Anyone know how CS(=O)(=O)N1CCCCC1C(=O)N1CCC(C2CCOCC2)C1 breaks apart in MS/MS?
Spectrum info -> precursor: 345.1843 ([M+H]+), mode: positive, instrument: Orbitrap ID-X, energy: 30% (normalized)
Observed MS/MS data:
```
(162.058, 100) C6H12NO2S+
(262.111, 10)
(156.138, 8) C9H18NO+
(126.091, 5) C7H12NO+
(184.133, 5) C10H18NO2+
(170.117, 4) C9H16NO2+
(84.080, 3) C5H10N+
(217.078, 3)
(345.184, 3) C16H29N2O4S+
(98.096, 3) C6H12N+
```
